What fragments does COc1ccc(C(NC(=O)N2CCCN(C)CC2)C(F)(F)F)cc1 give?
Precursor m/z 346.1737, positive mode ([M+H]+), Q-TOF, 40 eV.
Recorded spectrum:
72.081:6 C4H10N+ | 87.092:12 C4H11N2+ |
113.072:6 C5H9N2O+ | 113.108:3 C6H13N2+ |
115.124:100 C6H15N2+ | 189.053:8 C9H8F3O+
